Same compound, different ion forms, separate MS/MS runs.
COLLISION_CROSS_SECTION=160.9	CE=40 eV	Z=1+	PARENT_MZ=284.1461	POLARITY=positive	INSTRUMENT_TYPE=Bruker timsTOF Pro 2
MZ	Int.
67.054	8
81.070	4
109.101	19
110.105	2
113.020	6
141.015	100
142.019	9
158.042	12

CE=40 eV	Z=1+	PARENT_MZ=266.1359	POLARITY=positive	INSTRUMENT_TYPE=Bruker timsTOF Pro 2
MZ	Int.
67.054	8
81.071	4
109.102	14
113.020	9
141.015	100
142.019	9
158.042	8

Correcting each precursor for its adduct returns 283.1388 from 284.1461 as [M+H]+; 283.1392 from 266.1359 as [M+H-H2O]+.
Formula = C15H19F2NO2
Fragments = from the [M+H]+ precursor, 158.042 C7H6F2NO+, 141.015 C7H3F2O+, 113.020 C6H3F2+, 109.101 C8H13+, 67.054 C5H7+
Smiles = CC1(CNC(=O)c2cccc(F)c2F)CCCCC1O
